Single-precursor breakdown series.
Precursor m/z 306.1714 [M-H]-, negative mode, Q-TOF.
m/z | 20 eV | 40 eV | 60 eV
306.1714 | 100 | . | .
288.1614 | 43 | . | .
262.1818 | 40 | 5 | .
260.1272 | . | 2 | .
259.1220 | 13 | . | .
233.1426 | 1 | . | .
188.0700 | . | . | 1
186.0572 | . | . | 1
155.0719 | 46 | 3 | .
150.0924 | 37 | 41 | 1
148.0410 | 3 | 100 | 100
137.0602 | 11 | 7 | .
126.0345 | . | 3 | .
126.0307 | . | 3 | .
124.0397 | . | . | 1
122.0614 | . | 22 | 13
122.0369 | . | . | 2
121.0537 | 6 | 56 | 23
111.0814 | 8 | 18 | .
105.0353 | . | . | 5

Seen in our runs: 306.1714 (C17H24NO4-) tops the low-energy scan, 148.0410 (C8H6NO2-) tops the high-energy scan.
1. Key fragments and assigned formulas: 288.1614 C17H22NO3-, 262.1818 C16H24NO2-, 259.1220 C15H17NO3-, 155.0719 C8H11O3-, 150.0924 C9H12NO-, 148.0410 C8H6NO2-, 137.0602 C8H9O2-, 122.0614 C7H8NO-
2. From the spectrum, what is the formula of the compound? C17H25NO4
3. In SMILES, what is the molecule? CCOc1cc(NC(=O)CC(CC)(CC)C(=O)O)ccc1C
